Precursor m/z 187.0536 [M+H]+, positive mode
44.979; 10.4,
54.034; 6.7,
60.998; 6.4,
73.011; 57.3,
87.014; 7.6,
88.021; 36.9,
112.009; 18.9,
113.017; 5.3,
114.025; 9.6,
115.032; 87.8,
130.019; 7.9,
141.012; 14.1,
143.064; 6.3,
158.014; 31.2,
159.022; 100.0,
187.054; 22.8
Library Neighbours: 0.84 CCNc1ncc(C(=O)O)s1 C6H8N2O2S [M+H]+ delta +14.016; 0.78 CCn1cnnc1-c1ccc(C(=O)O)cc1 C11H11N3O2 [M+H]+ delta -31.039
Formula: C7H10N2O2S
Fragments: 159.022 C5H7N2O2S+, 158.014 C5H6N2O2S+, 141.012 C5H5N2OS+, 115.032 C4H7N2S+, 112.009 C4H4N2S+
Neutral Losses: C2H4 (ethylene) to 159.022
Groups: carboxylic acid; thiazole
Smiles: CCNc1nc(C)c(C(=O)O)s1
Instrument: Orbitrap ID-X
Collision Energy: NCE 45
